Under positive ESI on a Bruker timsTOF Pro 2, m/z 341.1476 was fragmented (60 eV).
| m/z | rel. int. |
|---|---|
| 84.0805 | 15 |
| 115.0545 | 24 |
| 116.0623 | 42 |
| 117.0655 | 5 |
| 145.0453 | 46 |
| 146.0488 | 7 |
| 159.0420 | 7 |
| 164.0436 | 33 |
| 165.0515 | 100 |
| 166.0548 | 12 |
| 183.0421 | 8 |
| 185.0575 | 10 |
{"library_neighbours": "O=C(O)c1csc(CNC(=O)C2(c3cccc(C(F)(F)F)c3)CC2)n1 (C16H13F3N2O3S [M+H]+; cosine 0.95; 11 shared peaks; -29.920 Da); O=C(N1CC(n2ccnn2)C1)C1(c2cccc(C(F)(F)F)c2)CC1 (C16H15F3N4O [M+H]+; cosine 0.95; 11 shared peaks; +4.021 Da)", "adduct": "[M+H]+", "candidate_formulas": "C12H25FN4O2S2 (+0.1 ppm), C17H19F3N2O2 (+1.4 ppm), C15H24N4OS2 (+3.4 ppm), C15H24F3O3P (-3.5 ppm); 63 CHNOPSFCl formulas within 10 ppm", "formula": "C17H19F3N2O2", "groups": "amide; lactam; benzene ring; trifluoromethyl", "smiles": "O=C1NCCCCC1NC(=O)C1(c2cccc(C(F)(F)F)c2)CC1"}
